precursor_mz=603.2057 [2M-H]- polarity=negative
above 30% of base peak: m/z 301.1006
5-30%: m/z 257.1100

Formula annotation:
C16H15FN2O3
Which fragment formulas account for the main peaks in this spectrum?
257.1100 C15H14FN2O-
Structure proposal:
C1Cc2cc(F)c(C(=O)O)cc2CN1C(=O)c1cc[nH]c1C
Instrument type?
Bruker timsTOF Pro 2
Which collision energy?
20 eV
CCS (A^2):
233.6
